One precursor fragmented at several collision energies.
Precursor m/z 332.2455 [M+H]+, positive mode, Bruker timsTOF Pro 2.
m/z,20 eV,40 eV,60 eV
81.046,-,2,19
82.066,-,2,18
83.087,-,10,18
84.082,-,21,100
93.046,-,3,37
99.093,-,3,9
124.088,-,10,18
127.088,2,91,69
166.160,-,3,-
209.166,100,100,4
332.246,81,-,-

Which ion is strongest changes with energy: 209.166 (C12H21N2O+) at the low end, 84.082 (C5H10N+) at the high end.
Question: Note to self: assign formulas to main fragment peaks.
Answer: 209.166 C12H21N2O+, 127.088 C6H11N2O+, 124.088 C6H10N3+, 93.046 C5H5N2+, 84.082 C5H10N+, 83.087 C6H11+, 82.066 C5H8N+, 81.046 C4H5N2+
Question: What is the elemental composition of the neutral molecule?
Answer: C18H29N5O
Question: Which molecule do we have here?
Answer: 3-[(1-cyclohexylpyrrolidin-2-yl)methyl]-1-methyl-1-[(pyrazin-2-yl)methyl]urea
Question: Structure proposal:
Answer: CN(Cc1cnccn1)C(=O)NCC1CCCN1C1CCCCC1
